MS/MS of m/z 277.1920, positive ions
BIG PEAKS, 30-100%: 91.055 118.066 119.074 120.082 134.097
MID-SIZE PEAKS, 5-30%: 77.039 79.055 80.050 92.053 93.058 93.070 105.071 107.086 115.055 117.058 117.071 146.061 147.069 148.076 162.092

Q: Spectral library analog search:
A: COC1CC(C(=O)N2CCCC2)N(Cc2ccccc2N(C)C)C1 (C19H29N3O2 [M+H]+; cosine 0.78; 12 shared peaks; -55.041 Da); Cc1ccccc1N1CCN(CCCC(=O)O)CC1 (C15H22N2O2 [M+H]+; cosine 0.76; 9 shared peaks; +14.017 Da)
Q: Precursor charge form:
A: [M+H]+
Q: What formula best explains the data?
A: C16H24N2O2
Q: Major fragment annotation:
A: 146.061 C9H8NO+, 134.097 C9H12N+, 120.082 C8H10N+, 119.074 C8H9N+, 118.066 C8H8N+
Q: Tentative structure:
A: Cc1nc(C(C)C)ccc1C(=O)N(C)CC1CCOC1
Q: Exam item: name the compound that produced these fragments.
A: N,2-dimethyl-N-[(oxolan-3-yl)methyl]-6-(propan-2-yl)pyridine-3-carboxamide
Q: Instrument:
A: Bruker timsTOF Pro 2
Q: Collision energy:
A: 60 eV
